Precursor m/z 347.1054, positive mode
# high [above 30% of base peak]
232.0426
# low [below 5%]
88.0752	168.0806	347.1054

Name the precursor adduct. [M+H]+. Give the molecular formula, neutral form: C17H18N2O4S. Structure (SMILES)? CC(C(=O)N1CCOCC1)N1c2cccc3cccc(c23)S1(=O)=O. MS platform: Orbitrap ID-X. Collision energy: NCE 30.
